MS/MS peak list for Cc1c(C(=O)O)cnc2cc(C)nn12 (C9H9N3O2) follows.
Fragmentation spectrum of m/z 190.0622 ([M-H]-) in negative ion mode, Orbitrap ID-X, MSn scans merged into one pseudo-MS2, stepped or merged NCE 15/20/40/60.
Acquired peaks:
65.014 / 5%; 66.035 / 7%; 78.035 / 4%; 91.030 / 2%; 96.057 / 7%; 103.043 / 3%; 106.041 / 4%; 116.050 / 7%; 131.049 / 6%; 146.072 / 100%; 190.062 / 7%
